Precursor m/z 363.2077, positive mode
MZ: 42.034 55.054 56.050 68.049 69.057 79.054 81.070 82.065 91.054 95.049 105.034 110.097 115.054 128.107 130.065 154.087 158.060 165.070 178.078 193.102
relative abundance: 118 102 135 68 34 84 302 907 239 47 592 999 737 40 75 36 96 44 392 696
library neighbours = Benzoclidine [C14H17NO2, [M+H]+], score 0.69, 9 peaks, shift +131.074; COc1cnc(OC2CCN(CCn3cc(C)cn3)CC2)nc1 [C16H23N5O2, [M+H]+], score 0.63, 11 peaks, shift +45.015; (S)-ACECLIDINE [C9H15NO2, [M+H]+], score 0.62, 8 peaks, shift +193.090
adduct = [M+H]+
formula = C23H26N2O2
fragments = 115.054 C9H7+; 110.097 C7H12N+; 82.065 C5H8N+
smiles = O=C(OC1CN2CCC1CC2)N1CCc2ccccc2C1c1ccccc1
name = Solifenacin
instrument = Orbitrap ID-X
collision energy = NCE 60
